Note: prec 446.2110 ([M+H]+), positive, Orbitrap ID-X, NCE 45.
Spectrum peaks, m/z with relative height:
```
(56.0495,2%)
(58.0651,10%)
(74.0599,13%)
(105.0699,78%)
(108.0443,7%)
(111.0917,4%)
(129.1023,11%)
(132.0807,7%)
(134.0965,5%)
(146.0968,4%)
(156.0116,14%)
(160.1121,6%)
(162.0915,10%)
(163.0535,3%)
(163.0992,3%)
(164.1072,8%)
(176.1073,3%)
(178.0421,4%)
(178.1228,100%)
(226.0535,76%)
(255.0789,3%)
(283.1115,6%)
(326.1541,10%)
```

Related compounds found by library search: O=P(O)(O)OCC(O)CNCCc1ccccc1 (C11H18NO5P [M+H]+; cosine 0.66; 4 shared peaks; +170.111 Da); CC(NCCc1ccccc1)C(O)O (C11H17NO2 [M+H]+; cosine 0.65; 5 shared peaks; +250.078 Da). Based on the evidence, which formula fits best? C23H31N3O4S. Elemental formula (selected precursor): C23H32N3O4S+. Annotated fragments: 226.0535 C10H12NO3S+; 178.1228 C11H16NO+; 162.0915 C10H12NO+; 156.0116 C6H6NO2S+; 129.1023 C6H13N2O+; 105.0699 C8H9+; 74.0599 C3H8NO+; 58.0651 C3H8N+. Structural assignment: CC(C)C(=O)Nc1ccc(S(=O)(=O)NCCCN2CCOC(c3ccccc3)C2)cc1.
